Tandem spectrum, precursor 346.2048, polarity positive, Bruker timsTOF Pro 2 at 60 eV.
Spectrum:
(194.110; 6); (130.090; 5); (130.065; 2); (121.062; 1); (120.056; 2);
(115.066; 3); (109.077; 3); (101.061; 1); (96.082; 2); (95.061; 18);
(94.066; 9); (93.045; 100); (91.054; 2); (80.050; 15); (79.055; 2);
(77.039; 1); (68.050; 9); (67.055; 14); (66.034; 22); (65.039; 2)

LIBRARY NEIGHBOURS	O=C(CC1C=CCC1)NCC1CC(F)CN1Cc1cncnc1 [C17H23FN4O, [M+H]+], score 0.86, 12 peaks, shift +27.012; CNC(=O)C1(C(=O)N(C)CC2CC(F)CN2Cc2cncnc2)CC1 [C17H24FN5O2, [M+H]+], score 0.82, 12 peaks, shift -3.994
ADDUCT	[M+H]+
NEUTRAL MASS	345.1965
FORMULA	C18H24FN5O
GROUPS	amide, tertiary amine, nitrile, pyrrolidine, pyrimidine
SMILES	CN(CC1CC(F)CN1Cc1cncnc1)C(=O)C1(C#N)CCCC1
